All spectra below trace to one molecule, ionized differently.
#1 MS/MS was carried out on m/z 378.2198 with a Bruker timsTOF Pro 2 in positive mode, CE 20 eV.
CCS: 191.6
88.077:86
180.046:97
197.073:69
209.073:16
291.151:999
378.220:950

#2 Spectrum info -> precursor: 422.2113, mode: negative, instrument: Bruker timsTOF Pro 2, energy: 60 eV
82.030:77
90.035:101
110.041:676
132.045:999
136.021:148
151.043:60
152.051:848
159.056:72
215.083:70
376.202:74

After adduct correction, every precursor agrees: 377.2125 from 378.2198 as [M+H]+; 377.2131 from 422.2113 as [M+HCOO]-.
Which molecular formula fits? C20H28FN3O3. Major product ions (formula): from the [M+H]+ precursor, 291.151 C16H20FN2O2+, 197.073 C9H10FN2O2+, 180.046 C9H7FNO2+, 88.077 C4H10NO+. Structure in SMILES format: CC(=O)Nc1ccc(F)c(C(=O)NCC2(N3CCOCC3)CCCCC2)c1. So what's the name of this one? 5-acetamido-2-fluoro-N-{[1-(morpholin-4-yl)cyclohexyl]methyl}benzamide.
